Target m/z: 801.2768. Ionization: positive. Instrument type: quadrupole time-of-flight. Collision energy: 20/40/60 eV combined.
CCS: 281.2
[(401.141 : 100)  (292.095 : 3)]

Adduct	[2M+H]+
Formula	C23H17FN4O2
Precursor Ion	C46H35F2N8O4+
Smiles	O=C1c2[nH]nc(-c3ccccc3O)c2C(c2ccccc2F)N1Cc1ccncc1
